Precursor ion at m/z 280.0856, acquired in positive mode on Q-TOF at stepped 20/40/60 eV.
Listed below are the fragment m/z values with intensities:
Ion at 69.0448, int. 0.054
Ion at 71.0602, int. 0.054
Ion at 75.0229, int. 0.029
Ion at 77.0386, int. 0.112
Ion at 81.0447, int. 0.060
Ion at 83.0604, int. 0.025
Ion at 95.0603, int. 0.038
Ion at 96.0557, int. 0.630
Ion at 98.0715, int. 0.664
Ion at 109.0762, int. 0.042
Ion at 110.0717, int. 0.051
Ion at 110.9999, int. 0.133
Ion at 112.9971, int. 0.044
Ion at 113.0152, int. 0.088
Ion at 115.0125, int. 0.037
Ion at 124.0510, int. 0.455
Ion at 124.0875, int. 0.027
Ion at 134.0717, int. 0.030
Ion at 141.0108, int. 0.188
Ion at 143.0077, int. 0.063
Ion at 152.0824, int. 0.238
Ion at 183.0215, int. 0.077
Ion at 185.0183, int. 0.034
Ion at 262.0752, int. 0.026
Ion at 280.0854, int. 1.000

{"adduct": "[M+H]+", "neutral_mass": "279.0775", "precursor_ion": "C13H15ClN3O2+", "fragments": "152.0824 C7H10N3O+; 141.0108 C7H6ClO+; 124.0510 C5H6N3O+; 98.0715 C4H8N3+; 96.0557 C4H6N3+", "diagnostic_ions": "77.0386 = phenyl", "formula": "C13H14ClN3O2", "rdbe": "8", "groups": "amide, benzene ring, pyrazole, aryl chloride", "smiles": "Cn1cc(NC(=O)CCOc2ccccc2Cl)cn1", "name": "3-(2-chlorophenoxy)-N-(1-methyl-1H-pyrazol-4-yl)propanamide"}
